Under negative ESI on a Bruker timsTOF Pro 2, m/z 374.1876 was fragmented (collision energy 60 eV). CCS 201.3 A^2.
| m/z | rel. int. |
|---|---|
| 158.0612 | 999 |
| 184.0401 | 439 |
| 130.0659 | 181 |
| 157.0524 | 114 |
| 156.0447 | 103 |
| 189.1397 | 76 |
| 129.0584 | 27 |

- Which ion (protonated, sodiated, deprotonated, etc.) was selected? [M-H]-
- Candidate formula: C23H25N3O2
- Formula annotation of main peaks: 184.0401 C11H6NO2-, 158.0612 C10H8NO-, 157.0524 C10H7NO-, 156.0447 C10H6NO-, 130.0659 C9H8N-
- What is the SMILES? O=C(Cc1cc2ccccc2[nH]c1=O)Nc1cccc(N2CCCCCC2)c1
